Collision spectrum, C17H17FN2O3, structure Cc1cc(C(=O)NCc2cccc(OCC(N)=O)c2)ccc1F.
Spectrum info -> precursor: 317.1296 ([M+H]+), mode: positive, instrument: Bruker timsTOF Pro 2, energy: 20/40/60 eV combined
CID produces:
STRONG (over 30%) at m/z 164.0717; 107.0495 [C7H7O+]; 137.0405 [C8H6FO+].
MEDIUM (5 to 30%) at m/z 109.0453 [C7H6F+]; 77.0389 [C6H5+]; 317.1315 [C17H18FN2O3+]; 79.0541 [C6H7+].
WEAK (up to 5%) at m/z 83.0295; 260.1090 [C15H15FNO2+]; 91.0539 [C7H7+]; 106.0645 [C7H8N+].
